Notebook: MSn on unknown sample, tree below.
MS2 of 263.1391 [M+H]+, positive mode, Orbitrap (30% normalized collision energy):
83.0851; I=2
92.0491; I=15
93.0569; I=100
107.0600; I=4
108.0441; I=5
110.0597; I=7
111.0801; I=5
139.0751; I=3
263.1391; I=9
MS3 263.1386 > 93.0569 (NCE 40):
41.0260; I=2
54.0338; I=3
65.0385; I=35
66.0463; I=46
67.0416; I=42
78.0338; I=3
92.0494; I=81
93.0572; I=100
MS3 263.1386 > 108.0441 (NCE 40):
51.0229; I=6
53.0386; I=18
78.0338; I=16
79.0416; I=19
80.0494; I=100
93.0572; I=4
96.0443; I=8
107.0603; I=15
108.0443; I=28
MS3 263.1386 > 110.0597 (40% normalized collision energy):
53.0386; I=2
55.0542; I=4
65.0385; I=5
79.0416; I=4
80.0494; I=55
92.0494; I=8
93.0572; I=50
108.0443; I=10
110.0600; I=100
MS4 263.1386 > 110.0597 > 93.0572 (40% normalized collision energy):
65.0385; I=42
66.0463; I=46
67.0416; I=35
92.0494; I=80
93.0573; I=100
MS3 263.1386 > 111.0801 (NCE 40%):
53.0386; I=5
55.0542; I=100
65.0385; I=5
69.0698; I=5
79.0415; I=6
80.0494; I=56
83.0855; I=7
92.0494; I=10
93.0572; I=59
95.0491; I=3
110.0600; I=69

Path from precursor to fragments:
C14H19N2O3+ -(C8H12NO3)-> C6H7N+
C14H19N2O3+ -(C8H13NO2)-> C6H6NO+
C14H19N2O3+ -(C8H11NO2)-> C6H8NO+ -(HO)-> C6H7N+
C14H19N2O3+ -(C7H8N2O2)-> C7H11O+
FORMULA	C14H18N2O3
SMILES	O=C(NOCc1cccnc1)C12CCCC1OCC2
